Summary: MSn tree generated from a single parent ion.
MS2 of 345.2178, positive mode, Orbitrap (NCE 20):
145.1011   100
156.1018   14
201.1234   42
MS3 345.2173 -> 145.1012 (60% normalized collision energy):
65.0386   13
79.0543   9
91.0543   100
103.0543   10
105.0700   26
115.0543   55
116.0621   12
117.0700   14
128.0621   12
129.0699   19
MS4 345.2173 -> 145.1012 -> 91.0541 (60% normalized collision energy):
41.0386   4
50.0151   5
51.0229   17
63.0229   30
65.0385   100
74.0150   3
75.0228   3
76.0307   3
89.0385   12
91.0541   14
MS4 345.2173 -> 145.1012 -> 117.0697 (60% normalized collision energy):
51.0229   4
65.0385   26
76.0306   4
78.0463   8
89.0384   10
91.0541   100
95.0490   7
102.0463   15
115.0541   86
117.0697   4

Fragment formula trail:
C20H29N2O3+ -(C9H16N2O3)-> C11H13+ -(C4H6)-> C7H7+
C20H29N2O3+ -(C9H16N2O3)-> C11H13+ -(C2H4)-> C9H9+
Question: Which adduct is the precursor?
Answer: [M+H]+
Question: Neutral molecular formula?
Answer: C20H28N2O3
Question: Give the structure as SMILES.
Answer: CC1(C)CC(NC(=O)C(=O)N2CC(C)CC(CO)C2)c2ccccc21
